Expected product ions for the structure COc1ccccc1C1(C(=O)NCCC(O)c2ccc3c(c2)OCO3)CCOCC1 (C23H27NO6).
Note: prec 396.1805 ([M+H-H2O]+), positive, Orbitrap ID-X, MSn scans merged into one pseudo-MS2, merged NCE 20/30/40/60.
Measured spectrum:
51.0229:24[C4H3+] 77.0385:45[C6H5+] 91.0541:13[C7H7+] 95.0490:25[C6H7O+] 103.0541:100[C8H7+] 115.0541:31[C9H7+] 128.0619:13[C10H8+] 129.0698:8[C10H9+] 131.0490:78[C9H7O+] 143.0855:5[C11H11+] 145.1011:13[C11H13+] 147.0803:8[C10H11O+] 158.0725:27[C11H10O+] 161.0596:68[C10H9O2+] 161.0960:13[C11H13O+] 173.0962:25[C12H13O+] 191.1065:74[C12H15O2+] 248.1279:8[C14H18NO3+] 396.1803:9[C23H26NO5+]
